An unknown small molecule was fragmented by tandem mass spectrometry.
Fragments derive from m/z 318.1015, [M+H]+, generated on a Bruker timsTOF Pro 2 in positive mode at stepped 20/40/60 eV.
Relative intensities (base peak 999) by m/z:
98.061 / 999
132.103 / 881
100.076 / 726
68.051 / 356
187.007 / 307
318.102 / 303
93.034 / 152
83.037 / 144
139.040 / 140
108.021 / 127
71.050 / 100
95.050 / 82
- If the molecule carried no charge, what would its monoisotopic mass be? 317.0933
- Formula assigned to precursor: C13H20NO6S+
- For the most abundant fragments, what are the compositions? 187.007 C7H7O4S+; 132.103 C6H14NO2+; 100.076 C5H10NO+; 98.061 C5H8NO+; 68.051 C4H6N+
- Give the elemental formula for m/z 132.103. C6H14NO2+
- The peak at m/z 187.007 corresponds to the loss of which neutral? C6H13NO2
- Best-fit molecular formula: C13H19NO6S
- Ring/double-bond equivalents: 5
- Anyone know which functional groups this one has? phenol, methoxy, sulfonamide, benzene ring, pyrrolidine
- Putative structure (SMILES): COc1cccc(O)c1S(=O)(=O)N1CC(OC)C(OC)C1
